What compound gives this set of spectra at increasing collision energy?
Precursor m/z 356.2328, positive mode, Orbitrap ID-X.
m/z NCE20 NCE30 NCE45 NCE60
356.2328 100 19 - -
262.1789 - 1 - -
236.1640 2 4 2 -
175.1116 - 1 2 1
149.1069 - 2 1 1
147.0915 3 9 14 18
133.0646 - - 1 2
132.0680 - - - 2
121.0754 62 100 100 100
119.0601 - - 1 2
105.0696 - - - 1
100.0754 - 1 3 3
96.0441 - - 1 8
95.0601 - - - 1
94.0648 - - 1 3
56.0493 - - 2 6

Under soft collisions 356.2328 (C21H30N3O2+) leads; under hard collisions 121.0754 (C7H9N2+) leads.
{"adduct": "[M+H]+", "formula": "C21H29N3O2", "smiles": "CCCc1ccc(OCC(O)CN2CCN(c3ccccn3)CC2)cc1"}
